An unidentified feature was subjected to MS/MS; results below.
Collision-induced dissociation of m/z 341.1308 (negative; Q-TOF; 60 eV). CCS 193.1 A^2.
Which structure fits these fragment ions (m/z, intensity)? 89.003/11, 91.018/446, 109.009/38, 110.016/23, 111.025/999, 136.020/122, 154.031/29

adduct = [M-H]-
neutral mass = 342.1380
precursor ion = C19H18FN2O3-
fragments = 136.020 C7H3FNO-; 111.025 C6H4FO-; 91.018 C6H3O-
formula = C19H19FN2O3
rdbe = 11
groups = amide; lactam; phenol; benzene ring; aryl fluoride
smiles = O=C(NCC1CC(=O)N(Cc2ccccc2)C1)c1ccc(F)cc1O
